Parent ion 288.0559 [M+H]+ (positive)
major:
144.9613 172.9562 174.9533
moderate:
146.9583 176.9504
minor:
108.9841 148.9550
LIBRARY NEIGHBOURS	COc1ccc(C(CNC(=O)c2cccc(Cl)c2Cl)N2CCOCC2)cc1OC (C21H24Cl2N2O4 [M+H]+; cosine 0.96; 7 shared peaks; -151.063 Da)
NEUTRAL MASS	287.0480
FORMULA	C13H15Cl2NO2
FRAGMENTS	172.9562 C7H3Cl2O+, 144.9613 C6H3Cl2+
SMILES	c1(Cl)cc(C(=O)N2CCC(CO)CC2)ccc1Cl
INSTRUMENT	Bruker timsTOF Pro 2
COLLISION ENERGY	40 eV
CCS	164.6
